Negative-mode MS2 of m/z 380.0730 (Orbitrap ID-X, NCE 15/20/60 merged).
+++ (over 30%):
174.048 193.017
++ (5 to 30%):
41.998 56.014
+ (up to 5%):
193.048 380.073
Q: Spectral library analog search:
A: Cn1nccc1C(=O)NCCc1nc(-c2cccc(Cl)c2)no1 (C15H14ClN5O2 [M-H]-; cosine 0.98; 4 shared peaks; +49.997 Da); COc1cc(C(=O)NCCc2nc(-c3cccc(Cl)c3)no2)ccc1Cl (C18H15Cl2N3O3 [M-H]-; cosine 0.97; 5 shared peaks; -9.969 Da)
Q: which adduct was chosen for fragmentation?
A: [M-H]-
Q: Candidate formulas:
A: C16H14ClF2N5O2 (-0.3 ppm), C17H18ClFN3O2P (-1.7 ppm), C12H21ClN5O3PS (+3.0 ppm), C12H20F4NO4PS (+4.2 ppm), C16H11N7O5 (-5.0 ppm); 73 CHNOPSFCl formulas within 5 ppm
Q: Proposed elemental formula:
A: C16H14ClF2N5O2
Q: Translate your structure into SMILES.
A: Cn1cc(C(=O)NCCc2nc(-c3ccc(Cl)cc3)no2)c(C(F)F)n1
